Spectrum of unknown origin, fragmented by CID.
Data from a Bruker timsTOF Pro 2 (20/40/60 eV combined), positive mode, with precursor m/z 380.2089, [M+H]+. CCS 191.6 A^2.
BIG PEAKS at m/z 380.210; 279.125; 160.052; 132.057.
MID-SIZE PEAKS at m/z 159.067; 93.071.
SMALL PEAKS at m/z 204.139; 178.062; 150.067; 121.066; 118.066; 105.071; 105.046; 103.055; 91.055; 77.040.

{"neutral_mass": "379.2008", "precursor_ion": "C21H26N5O2+", "fragments": "279.125 C16H15N4O+; 160.052 C8H6N3O+; 159.067 C8H7N4+; 132.057 C7H6N3+; 105.071 C8H9+; 93.071 C7H9+", "diagnostic_ions": "91.055 = benzyl/tropylium; 77.040 = phenyl", "formula": "C21H25N5O2", "smiles": "Cn1cnc2c(C(=O)NCc3ccccc3CN3CCCC3CO)ccnc21"}
